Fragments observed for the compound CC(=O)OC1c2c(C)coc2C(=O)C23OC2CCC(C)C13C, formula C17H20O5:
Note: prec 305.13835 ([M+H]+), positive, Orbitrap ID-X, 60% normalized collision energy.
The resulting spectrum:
#ProductMz	Relative intensity	annotation
43.01776	100.0	C2H3O+
67.05397	84.5	C5H7+
123.04381	78.9	C7H7O2+
156.09314	75.7
175.07541	74.6	C11H11O2+
91.05397	61.8	C7H7+
141.06977	60.9
159.08037	59.0	C11H11O+
105.06959	57.0	C8H9+
212.08342	51.0	C14H12O2+
95.04889	48.7	C6H7O+
128.06182	48.3
57.06970	45.0	C4H9+
169.06480	42.6	C12H9O+
143.08534	40.7
129.06964	39.9
